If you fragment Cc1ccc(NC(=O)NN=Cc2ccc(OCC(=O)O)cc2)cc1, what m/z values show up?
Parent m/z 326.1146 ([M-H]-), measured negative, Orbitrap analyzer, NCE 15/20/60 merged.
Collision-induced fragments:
INTENSE (above 30% of base peak):
118.0293 [C7H4NO-] 135.0559 [C7H7N2O-] 268.1085 [C15H14N3O2-]
MODERATE (5-30%):
119.0371 [C7H5NO-]
FAINT (below 5%):
106.0419 326.1139 [C17H16N3O4-]
